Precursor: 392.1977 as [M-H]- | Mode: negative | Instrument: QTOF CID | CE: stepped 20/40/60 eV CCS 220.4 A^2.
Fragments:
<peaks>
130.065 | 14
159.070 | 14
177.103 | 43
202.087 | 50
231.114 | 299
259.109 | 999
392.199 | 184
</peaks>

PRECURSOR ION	C23H26N3O3-
FRAGMENTS	259.109 C14H15N2O3-; 231.114 C13H15N2O2-; 202.087 C12H12NO2-; 177.103 C10H13N2O-
FORMULA	C23H27N3O3
RDBE	12
GROUPS	amide; lactam; benzene ring
SMILES	C1(=O)CC(C(=O)Nc2ccc(CC(=O)N(C)C)cc2)CN1c1ccccc1CC
NAME	N-{4-[(dimethylcarbamoyl)methyl]phenyl}-1-(2-ethylphenyl)-5-oxopyrrolidine-3-carboxamide
